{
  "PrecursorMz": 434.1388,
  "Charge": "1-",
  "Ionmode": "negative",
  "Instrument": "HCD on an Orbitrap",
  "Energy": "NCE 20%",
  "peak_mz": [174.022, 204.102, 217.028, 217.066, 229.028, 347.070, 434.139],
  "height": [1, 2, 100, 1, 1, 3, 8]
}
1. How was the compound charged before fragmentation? [M-H]-
2. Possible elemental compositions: C20H25N3O6S (-0.8 ppm), C17H23F2N3O8 (+1.7 ppm), C20H23ClFN5O3 (-2.9 ppm), C13H30N3O9PS (+4.7 ppm); 98 CHNOPSFCl formulas within 5 ppm
3. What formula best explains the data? C20H25N3O6S
4. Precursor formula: C20H24N3O6S-
5. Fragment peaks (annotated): 217.028 C7H9N2O4S-
6. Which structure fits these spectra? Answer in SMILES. Cc1oc(C)c(S(N)(=O)=O)c1C(=O)NCC(C(=O)N1CCOCC1)c1ccccc1
